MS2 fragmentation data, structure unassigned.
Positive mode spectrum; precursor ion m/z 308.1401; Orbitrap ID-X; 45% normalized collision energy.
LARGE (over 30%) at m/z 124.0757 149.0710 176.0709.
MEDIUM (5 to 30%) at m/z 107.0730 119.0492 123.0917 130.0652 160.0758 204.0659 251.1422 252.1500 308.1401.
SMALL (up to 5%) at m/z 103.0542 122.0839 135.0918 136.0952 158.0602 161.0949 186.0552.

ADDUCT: [M+H]+
PRECURSOR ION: C18H18N3O2+
FORMULA: C18H17N3O2
GROUPS: amide; benzene ring; pyridine
SMILES: c1(NC(=O)c2ncoc2-c2ccc(C)cc2)cc(C)nc(C)c1
